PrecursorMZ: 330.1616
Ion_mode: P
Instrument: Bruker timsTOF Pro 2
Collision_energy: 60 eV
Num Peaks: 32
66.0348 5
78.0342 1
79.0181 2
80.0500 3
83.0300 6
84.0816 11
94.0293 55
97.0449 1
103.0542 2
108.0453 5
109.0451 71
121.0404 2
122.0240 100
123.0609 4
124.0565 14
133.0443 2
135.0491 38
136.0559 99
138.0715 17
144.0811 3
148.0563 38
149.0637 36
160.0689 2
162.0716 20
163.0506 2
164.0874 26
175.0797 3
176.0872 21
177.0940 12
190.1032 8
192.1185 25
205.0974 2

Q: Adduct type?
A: [M+H]+
Q: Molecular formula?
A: C18H20FN3O2
Q: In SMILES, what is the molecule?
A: Fc1ccc(N2CCCC(NC(=O)c3ccc(O)nc3)C2)c(C)c1
Q: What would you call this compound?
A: N-[1-(4-fluoro-2-methylphenyl)piperidin-3-yl]-6-hydroxypyridine-3-carboxamide
